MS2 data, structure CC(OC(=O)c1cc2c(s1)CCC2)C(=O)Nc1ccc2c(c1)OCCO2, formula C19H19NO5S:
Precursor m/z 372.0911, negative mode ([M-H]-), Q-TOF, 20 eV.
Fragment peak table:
dominant (>30%): 123.0264 [C7H7S-] / 167.0170 [C8H7O2S-]. intermediate (5-30%): 123.0298.
